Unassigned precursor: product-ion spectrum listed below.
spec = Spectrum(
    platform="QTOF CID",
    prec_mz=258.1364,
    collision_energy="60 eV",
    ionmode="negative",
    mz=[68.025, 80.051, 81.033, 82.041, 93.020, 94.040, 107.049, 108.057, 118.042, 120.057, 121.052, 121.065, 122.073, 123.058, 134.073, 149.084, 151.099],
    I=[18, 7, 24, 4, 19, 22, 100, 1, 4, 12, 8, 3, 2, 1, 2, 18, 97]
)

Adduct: [M-H]-
Formula: C13H17N5O
Smiles: Cc1cc[nH]c1C(=O)N1CCCCC1c1nc[nH]n1
Name: 1-(3-methyl-1H-pyrrole-2-carbonyl)-2-(1H-1,2,4-triazol-3-yl)piperidine
